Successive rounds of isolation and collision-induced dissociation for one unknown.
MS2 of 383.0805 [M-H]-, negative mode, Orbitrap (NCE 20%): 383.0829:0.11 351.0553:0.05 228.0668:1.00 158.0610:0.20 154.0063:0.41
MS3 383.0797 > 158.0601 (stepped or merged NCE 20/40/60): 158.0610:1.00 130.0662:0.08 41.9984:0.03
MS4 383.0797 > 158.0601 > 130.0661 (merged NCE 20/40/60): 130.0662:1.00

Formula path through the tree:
C20H16ClN2O4- -(C10H8ClNO3)-> C10H8NO- -(CO)-> C9H8N-
Formula	C20H17ClN2O4
Smiles	COC(=O)C(Cc1cc(=O)[nH]c2ccccc12)NC(=O)c1ccc(Cl)cc1
Name	Rebamipide methyl ester
